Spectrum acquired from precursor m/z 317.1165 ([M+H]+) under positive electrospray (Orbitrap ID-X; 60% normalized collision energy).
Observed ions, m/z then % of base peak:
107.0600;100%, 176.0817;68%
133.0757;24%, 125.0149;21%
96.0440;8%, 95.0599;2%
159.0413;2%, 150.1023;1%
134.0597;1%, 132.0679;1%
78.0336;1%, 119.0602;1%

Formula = C16H17ClN4O
Name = 1-[(4-chlorophenyl)methyl]-3-[1-(pyridin-2-yl)azetidin-3-yl]urea
Smiles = c1(Cl)ccc(CNC(=O)NC2CN(c3ccccn3)C2)cc1
